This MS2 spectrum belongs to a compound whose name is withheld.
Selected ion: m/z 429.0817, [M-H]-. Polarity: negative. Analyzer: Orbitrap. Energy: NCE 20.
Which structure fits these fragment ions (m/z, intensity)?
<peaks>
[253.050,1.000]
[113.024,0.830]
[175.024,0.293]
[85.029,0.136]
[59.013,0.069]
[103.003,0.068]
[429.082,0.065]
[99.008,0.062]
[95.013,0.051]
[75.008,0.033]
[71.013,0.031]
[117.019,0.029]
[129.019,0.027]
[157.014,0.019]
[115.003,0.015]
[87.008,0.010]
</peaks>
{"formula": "C21H18O10", "smiles": "O=C(O)C1OC(Oc2cc(O)c3c(=O)cc(-c4ccccc4)oc3c2)C(O)C(O)C1O", "name": "Chrysin 7-glucuronide", "main_family": "Lamiaceae"}
